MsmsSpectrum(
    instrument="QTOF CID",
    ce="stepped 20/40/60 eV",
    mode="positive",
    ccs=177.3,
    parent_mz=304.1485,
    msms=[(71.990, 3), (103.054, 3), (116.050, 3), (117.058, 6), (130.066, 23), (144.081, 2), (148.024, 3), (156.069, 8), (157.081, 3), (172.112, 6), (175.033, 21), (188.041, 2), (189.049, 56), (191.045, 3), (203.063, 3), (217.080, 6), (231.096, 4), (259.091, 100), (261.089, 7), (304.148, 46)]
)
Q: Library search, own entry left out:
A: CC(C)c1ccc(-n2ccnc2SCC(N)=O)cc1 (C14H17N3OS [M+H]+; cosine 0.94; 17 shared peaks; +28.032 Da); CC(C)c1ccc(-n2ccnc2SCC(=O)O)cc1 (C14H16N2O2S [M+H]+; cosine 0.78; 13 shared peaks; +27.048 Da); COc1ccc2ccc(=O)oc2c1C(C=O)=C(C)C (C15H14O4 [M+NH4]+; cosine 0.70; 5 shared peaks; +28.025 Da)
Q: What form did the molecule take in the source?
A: [M+H]+
Q: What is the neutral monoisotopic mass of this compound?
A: 303.1405
Q: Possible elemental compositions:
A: C16H21N3OS (+2.3 ppm), C10H23F2N3O3S (-5.3 ppm), C11H21F4N3S (+6.6 ppm); 29 CHNOPSFCl formulas within 10 ppm
Q: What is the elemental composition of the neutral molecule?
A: C16H21N3OS
Q: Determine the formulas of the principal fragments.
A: 259.091 C14H15N2OS+; 189.049 C10H9N2S+; 175.033 C9H7N2S+
Q: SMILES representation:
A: CCNC(=O)CSc1nccn1-c1ccc(C(C)C)cc1
Q: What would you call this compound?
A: N-ethyl-2-({1-[4-(propan-2-yl)phenyl]-1H-imidazol-2-yl}sulfanyl)acetamide
